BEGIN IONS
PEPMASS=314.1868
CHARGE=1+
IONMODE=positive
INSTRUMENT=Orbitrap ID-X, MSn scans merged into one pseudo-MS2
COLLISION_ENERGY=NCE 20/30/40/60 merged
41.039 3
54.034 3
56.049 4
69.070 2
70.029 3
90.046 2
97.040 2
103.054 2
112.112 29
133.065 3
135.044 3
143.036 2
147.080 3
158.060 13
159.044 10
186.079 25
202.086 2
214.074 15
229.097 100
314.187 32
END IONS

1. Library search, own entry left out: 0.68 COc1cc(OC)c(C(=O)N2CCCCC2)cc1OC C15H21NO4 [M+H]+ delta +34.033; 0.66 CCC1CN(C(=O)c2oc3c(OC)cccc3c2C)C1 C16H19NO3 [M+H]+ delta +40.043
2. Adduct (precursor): [M+H]+
3. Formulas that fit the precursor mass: C9H25FN7O2P (+1.2 ppm), C13H26F3N3S (-1.4 ppm), C12H29Cl2N5 (-1.5 ppm), C18H23N3O2 (+1.6 ppm), C16H28NO3P (-3.7 ppm); 14 CHNOPSFCl formulas within 5 ppm
4. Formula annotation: C18H23N3O2
5. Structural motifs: methoxy; tertiary amine; benzene ring; piperidine; pyrimidine
6. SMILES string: COc1ccc(-c2cc(=O)n(CCN3CCCCC3)cn2)cc1
